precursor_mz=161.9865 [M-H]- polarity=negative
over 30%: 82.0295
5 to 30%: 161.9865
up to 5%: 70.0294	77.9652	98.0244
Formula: C4H5NO4S
Fragments: 82.0295 C4H4NO-; 77.9652 NO2S-
Smiles: CC1=CC(=O)NS(=O)(=O)O1
Name: Acesulfame
Instrument: Orbitrap ID-X
Collision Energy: 20% (normalized)
